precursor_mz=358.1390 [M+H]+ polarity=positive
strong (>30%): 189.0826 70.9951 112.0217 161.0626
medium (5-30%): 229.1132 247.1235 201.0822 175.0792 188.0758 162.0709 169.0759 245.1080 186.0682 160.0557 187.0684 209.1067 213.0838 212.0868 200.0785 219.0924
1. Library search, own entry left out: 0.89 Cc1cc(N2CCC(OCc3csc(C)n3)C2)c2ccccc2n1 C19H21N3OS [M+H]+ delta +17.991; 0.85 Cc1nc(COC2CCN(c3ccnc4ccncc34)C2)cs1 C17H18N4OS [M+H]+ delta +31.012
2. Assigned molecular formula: C19H20FN3OS
3. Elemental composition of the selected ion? C19H21FN3OS+
4. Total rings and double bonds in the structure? 11
5. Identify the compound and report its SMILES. Cc1cc(N2CCC(OCc3csc(C)n3)C2)c2cc(F)ccc2n1
6. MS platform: Bruker timsTOF Pro 2
7. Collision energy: 60 eV
8. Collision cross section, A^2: 182.3
